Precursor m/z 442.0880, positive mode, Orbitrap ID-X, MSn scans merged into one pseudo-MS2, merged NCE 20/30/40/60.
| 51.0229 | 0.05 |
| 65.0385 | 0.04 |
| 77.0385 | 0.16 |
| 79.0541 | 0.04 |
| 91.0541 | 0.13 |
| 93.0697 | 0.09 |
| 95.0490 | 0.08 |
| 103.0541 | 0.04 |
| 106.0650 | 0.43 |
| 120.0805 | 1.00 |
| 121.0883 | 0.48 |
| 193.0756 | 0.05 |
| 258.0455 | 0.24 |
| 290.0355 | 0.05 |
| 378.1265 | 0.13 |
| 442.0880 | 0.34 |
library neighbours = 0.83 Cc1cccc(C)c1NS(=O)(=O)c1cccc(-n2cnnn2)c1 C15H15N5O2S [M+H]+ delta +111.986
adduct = [M+H]+
neutral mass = 441.0817
candidate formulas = C11H23ClF2N5O5PS (-1.6 ppm), C13H21ClN5O8P (-2.0 ppm), C21H19N3O4S2 (-2.2 ppm); 145 CHNOPSFCl formulas within 5 ppm
formula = C21H19N3O4S2
fragments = 121.0883 C8H11N+, 120.0805 C8H10N+, 106.0650 C7H8N+
diagnostic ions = 77.0385 = phenyl
smiles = Cc1ccc(C)c(NS(=O)(=O)c2ccc(NC3=NS(=O)(=O)c4ccccc43)cc2)c1
